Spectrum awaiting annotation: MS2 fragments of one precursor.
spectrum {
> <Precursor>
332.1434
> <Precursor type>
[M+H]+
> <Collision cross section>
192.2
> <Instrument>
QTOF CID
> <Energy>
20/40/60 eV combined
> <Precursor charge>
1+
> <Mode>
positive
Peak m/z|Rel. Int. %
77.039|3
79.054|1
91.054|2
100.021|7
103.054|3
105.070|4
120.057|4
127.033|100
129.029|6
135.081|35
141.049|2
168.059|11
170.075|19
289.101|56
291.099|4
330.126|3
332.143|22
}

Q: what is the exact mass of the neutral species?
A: 331.1354
Q: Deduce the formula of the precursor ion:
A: C17H22N3O2S+
Q: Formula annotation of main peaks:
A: 289.101 C15H17N2O2S+, 170.075 C7H12N3S+, 168.059 C7H10N3S+, 135.081 C9H11O+, 127.033 C5H7N2S+
Q: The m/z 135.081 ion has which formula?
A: C9H11O+
Q: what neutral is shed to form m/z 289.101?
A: C2H5N
Q: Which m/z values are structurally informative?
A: 91.054 = benzyl/tropylium; 77.039 = phenyl
Q: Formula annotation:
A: C17H21N3O2S
Q: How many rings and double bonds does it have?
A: 9
Q: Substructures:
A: amide; methoxy; tertiary amine; benzene ring; thiazole
Q: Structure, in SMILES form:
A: COc1cc(CC(=O)Nc2nc3c(s2)CN(C)CC3)ccc1C
